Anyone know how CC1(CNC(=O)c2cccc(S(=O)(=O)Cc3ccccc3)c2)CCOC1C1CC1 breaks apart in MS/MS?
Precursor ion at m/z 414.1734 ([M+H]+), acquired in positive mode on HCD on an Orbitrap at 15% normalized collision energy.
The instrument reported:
259.0425 100 C14H11O3S+
121.1010 67 C9H13+
288.0693 44 C15H14NO3S+
414.1736 40 C23H28NO4S+
109.1010 27 C8H13+
127.1116 20 C8H15O+
139.1116 20 C9H15O+
93.0697 15 C7H9+
276.0692 13 C14H14NO3S+
95.0853 12 C7H11+
396.1633 10 C23H26NO3S+
85.0646 7 C5H9O+
